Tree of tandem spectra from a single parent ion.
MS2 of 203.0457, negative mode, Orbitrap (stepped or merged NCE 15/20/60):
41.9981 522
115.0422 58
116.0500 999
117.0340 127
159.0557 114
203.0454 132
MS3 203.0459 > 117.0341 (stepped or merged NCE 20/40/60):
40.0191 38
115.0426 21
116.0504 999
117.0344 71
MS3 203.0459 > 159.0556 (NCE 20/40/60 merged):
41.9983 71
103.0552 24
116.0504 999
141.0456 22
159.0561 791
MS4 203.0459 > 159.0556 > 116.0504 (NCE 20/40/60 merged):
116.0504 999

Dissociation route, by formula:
C10H7N2O3- -(C2H2N2O2)-> C8H5O-
C10H7N2O3- -(CO2)-> C9H7N2O- -(CHNO)-> C8H6N-
Precursor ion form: [M-H]-. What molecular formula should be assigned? C10H8N2O3. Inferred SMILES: c1(C2C(=O)NN=C2C(=O)O)ccccc1.
